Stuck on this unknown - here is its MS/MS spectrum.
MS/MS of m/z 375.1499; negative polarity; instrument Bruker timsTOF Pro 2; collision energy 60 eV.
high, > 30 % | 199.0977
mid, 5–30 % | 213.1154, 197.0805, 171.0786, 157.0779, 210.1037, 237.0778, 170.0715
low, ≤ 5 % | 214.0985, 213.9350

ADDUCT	[M+HCOO]-
FORMULA	C17H22N4OS
SMILES	Cc1c(C)nc(-c2ccncc2)nc1NCC1(O)CCSCC1
